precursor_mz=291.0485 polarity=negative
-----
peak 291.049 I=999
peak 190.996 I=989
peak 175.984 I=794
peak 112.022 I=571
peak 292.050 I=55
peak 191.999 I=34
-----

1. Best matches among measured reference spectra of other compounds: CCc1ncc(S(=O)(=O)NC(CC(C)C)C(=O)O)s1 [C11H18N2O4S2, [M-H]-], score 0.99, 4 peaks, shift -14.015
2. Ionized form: [M-H]-
3. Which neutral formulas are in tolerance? C7H17FN2O5S2 (-1.8 ppm), C10H16N2O4S2 (+2.1 ppm), C13H13ClN4S (+2.8 ppm), C10H17ClN4S2 (-8.7 ppm), C10H8F4N4O2 (-8.8 ppm); 61 CHNOPSFCl formulas within 10 ppm
4. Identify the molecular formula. C10H16N2O4S2
5. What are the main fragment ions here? 190.996 C5H7N2O2S2-; 175.984 C5H6NO2S2-; 112.022 C5H6NS-
6. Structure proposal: CCc1ncc(S(=O)(=O)NC(C(=O)O)C(C)C)s1
7. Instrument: Bruker timsTOF Pro 2
8. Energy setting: 20 eV
9. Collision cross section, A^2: 161.8
